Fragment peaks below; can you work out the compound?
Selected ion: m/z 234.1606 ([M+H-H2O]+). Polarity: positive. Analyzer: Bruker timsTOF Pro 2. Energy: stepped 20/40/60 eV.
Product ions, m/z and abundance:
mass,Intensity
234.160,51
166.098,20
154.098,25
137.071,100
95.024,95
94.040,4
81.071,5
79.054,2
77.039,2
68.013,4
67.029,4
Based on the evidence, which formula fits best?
C13H21N3O2
Name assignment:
N-{[(1R,2S)-2-hydroxycyclopentyl]methyl}-1-(propan-2-yl)-1H-imidazole-4-carboxamide
Assigned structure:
CC(C)n1cnc(C(=O)NCC2CCCC2O)c1
